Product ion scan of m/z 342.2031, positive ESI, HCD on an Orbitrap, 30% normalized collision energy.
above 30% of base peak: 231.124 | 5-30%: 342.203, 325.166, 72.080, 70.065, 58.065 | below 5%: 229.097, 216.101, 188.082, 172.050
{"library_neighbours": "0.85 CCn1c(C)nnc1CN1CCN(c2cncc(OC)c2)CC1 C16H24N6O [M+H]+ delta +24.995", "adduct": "[M+H]+", "candidate_formulas": "C17H23N7O (-1.7 ppm), C19H26F3NO (-2.4 ppm), C19H32ClNS (+4.2 ppm); 15 CHNOPSFCl formulas within 5 ppm", "formula": "C17H23N7O", "fragments": "325.166 C16H19N7O+; 231.124 C12H15N4O+; 188.082 C10H10N3O+; 172.050 C9H6N3O+; 72.080 C4H10N+; 70.065 C4H8N+; 58.065 C3H8N+", "smiles": "CC(C)c1n[nH]c(CN2CCN(c3cccc4[nH]c(=O)[nH]c34)CC2)n1"}
